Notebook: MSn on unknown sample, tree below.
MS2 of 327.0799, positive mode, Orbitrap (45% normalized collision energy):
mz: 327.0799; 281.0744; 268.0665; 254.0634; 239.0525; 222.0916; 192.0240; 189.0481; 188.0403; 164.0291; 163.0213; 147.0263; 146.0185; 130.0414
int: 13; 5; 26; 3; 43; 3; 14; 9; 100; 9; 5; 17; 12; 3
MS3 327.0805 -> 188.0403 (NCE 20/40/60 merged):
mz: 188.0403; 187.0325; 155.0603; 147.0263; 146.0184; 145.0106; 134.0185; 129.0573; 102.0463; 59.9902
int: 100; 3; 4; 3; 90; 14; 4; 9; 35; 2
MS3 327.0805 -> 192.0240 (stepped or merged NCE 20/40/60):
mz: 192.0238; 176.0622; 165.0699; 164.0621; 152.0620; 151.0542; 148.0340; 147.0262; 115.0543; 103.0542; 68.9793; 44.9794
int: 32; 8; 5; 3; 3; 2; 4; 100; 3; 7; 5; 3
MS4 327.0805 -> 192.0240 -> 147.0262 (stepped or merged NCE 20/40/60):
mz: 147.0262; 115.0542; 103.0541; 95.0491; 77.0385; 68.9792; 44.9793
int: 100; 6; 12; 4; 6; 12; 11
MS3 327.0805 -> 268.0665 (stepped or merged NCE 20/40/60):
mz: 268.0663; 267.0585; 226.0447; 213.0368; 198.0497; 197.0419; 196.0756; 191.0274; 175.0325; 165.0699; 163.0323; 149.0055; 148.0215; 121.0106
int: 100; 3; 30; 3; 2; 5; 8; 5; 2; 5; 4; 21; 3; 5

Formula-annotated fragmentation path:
C17H15N2O3S+ -(C7H7O3)-> C10H8N2S+
C17H15N2O3S+ -(C2H3O2)-> C15H12N2OS+
Adduct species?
[M+H]+
Elemental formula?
C17H14N2O3S
Annotated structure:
Nc1nc(-c2ccc(Oc3ccccc3)cc2)c(CC(=O)O)s1
State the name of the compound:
2-(2-amino-4-(4-phenoxyphenyl)thiazol-5-yl)acetic acid
